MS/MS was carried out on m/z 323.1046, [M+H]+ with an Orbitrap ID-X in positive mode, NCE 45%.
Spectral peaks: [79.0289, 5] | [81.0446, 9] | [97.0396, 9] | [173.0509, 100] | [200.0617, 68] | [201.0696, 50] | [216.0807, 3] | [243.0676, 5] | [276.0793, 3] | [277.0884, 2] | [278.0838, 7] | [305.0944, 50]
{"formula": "C16H11FN6O", "smiles": "O=C(NNc1nc2cc(F)ccc2n2cccc12)c1cnccn1"}
